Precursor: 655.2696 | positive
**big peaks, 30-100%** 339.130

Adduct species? [2M+Na]+
Which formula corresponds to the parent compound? C15H19F3N2O2
Instrument: Bruker timsTOF Pro 2
Energy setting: 20/40/60 eV combined
Collision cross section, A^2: 230.9
